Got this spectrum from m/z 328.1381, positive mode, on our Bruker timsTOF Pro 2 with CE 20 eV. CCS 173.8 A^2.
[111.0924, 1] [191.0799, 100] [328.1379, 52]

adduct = [M+H]+
formula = C14H16F3N5O
rdbe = 8
smiles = Cc1nccnc1C(=O)NC(c1c(C)nn(C)c1C)C(F)(F)F
